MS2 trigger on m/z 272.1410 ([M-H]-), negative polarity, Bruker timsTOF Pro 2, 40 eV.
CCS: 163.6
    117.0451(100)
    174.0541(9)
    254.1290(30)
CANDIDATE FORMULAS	C8H19N9S (-0.5 ppm), C15H19N3O2 (+2.0 ppm), C12H23ClF3N (+4.3 ppm); 12 CHNOPSFCl formulas within 10 ppm
FORMULA	C15H19N3O2
PRECURSOR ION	C15H18N3O2-
NAME	3-ethyl-1-{1H-pyrrolo[2,3-b]pyridine-2-carbonyl}piperidin-3-ol
SMILES	CCC1(O)CCCN(C(=O)c2cc3cccnc3[nH]2)C1
